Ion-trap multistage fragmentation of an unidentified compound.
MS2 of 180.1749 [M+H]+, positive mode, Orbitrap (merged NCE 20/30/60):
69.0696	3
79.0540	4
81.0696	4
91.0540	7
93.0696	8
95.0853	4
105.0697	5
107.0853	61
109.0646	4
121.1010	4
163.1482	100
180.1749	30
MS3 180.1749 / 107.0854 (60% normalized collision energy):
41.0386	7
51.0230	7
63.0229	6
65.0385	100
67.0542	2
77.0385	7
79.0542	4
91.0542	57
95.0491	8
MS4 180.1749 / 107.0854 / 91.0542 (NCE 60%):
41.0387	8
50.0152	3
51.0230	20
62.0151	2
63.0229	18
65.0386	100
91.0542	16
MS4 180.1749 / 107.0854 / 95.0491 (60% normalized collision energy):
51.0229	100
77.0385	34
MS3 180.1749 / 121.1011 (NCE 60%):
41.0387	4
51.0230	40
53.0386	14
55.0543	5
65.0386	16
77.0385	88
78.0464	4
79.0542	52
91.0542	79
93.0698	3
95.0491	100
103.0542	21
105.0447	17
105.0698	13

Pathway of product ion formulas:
C12H22N+, minus C4H11N gives C8H11+, minus CH4 gives C7H7+
C12H22N+, minus C3H9N gives C9H13+
Q: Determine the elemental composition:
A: C12H21N
Q: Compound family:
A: Organic nitrogen compounds > Organonitrogen compounds > Amines
Q: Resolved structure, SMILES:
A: C1C2(C)CC3CC(C)(C2)CC1(N)C3
Q: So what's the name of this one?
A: Memantine
